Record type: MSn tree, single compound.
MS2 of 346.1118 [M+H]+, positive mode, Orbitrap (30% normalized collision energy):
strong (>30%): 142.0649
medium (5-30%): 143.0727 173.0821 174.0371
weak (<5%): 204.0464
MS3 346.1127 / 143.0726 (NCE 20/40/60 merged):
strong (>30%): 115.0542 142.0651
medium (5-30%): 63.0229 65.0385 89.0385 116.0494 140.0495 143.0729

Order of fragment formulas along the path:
C19H16N5S+, minus C9H7N4S gives C10H9N+
FORMULA	C19H15N5S
SMILES	Cn1c2ccccc2n2c(SCc3cnc4ccccc4c3)nnc12
